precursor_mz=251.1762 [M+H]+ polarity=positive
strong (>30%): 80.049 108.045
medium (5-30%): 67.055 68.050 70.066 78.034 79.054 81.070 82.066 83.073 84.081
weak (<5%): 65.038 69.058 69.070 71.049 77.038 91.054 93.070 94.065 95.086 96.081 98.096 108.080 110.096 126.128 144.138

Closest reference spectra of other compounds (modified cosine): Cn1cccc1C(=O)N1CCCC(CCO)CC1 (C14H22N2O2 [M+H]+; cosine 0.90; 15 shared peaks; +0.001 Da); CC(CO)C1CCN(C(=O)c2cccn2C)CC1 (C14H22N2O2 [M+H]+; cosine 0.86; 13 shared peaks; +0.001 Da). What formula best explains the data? C14H22N2O2. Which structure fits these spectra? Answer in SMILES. Cc1cc[nH]c1C(=O)N1CCC(CO)(C(C)C)C1. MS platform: Bruker timsTOF Pro 2. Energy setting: 60 eV. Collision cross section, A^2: 157.3.
